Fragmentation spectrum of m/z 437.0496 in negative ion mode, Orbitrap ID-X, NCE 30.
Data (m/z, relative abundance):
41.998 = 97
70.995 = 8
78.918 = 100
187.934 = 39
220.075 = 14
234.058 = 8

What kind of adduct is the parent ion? [M-H]-. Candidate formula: C22H19BrN2O3. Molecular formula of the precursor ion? C22H18BrN2O3-. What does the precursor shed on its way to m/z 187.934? C17H15NO. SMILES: COc1ccc(C(CNC(=O)c2ccc(Br)o2)c2c[nH]c3ccccc23)cc1. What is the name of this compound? 5-bromo-N-[2-(1H-indol-3-yl)-2-(4-methoxyphenyl)ethyl]furan-2-carboxamide.
